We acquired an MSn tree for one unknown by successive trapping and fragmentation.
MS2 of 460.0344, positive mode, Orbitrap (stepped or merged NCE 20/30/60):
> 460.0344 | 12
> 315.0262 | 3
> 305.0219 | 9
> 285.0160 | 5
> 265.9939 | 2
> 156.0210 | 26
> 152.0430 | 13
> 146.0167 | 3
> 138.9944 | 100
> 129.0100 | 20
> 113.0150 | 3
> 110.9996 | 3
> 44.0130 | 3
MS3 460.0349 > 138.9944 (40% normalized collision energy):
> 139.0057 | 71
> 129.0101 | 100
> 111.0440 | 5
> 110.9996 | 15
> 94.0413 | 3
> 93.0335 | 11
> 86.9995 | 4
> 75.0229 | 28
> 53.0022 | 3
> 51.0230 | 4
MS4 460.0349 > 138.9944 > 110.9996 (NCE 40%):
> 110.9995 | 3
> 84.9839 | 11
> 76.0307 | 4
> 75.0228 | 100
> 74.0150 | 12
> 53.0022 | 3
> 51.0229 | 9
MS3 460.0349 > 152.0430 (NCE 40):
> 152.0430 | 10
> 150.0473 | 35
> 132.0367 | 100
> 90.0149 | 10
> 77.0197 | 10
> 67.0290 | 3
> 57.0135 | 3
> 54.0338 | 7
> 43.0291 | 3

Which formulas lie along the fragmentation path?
C18H12Cl2F4N5O+ -(C11H8ClF4N5)-> C7H4ClO+ -(CO)-> C6H4Cl+
{"adduct": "[M+H]+", "formula": "C18H11Cl2F4N5O", "smiles": "O=C(NC(=Nc1cc(C(F)(F)F)[nH]n1)Nc1cc(F)cc(Cl)c1)c1cccc(Cl)c1", "name": "Parimifasor"}
